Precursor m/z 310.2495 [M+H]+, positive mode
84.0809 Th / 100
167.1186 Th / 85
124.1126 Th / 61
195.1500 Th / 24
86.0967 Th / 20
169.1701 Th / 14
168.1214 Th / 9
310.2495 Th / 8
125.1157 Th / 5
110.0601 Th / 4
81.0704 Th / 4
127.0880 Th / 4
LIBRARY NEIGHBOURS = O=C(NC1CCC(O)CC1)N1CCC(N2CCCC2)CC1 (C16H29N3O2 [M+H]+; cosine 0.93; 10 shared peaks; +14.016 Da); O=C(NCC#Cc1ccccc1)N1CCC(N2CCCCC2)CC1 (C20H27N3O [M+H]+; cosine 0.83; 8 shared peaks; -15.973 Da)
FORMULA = C17H31N3O2
FRAGMENTS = 195.1500 C11H19N2O+, 169.1701 C10H21N2+, 167.1186 C9H15N2O+, 124.1126 C8H14N+, 110.0601 C6H8NO+, 86.0967 C5H12N+, 84.0809 C5H10N+, 81.0704 C6H9+
RDBE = 4
SMILES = O=C(NC1CCC(O)CC1)N1CCC(N2CCCCC2)CC1
INSTRUMENT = Bruker timsTOF Pro 2
COLLISION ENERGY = 40 eV
CCS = 178.1
